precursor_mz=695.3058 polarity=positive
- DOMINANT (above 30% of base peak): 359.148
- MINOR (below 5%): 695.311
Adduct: [2M+Na]+
Determine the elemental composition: C19H20N4O2
Instrument: Bruker timsTOF Pro 2
Energy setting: stepped 20/40/60 eV
CCS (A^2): 257.5
